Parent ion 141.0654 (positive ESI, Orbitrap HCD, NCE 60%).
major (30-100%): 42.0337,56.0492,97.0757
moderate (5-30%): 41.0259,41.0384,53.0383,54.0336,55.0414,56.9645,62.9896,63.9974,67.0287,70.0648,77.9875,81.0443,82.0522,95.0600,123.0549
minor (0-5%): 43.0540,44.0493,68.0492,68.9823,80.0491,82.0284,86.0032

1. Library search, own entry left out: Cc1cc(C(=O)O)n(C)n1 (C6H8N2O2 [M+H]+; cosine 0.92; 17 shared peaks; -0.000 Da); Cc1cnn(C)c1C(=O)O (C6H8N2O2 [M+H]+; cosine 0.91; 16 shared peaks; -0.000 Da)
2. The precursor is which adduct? [M+H]+
3. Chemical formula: C6H8N2O2
4. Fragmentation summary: 123.0549 C6H7N2O+, 97.0757 C5H9N2+, 95.0600 C5H7N2+, 82.0522 C4H6N2+, 81.0443 C4H5N2+, 80.0491 C5H6N+, 67.0287 C3H3N2+
5. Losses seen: H2O (water) to 123.0549; CO2 (carbon dioxide) to 97.0757; CH2O2 (formic acid (or H2O + CO)) to 95.0600
6. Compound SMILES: Cc1n[nH]c(C)c1C(=O)O
